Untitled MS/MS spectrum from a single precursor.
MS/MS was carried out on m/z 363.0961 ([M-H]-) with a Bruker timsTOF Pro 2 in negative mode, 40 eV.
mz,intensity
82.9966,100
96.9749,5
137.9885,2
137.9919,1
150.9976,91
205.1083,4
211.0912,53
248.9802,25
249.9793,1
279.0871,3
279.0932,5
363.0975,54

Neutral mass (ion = [M-H]-): 363.0961 + 1.0073 = 364.1034 Da.
130 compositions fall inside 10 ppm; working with C16H20N4O2S2 (+1.7 ppm; RDBE 9).
How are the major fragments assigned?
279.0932 C12H15N4O2S-, loss of C4H4S
248.9802 C10H5N2O2S2-, loss of C6H14N2
150.9976 C6H3N2OS-, loss of C10H16N2OS
82.9966 C4H3S-, loss of C12H16N4O2S
Substructures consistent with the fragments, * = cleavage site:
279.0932 *C(=O)Nc1nc(CC(=O)N2CCN(CC)CC2)cs1
248.9802 *C(=O)Cc1csc(NC(=O)c2cccs2)n1
82.9966 *c1cccs1
Result: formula C16H20N4O2S2, SMILES CCN1CCN(C(=O)Cc2csc(NC(=O)c3cccs3)n2)CC1
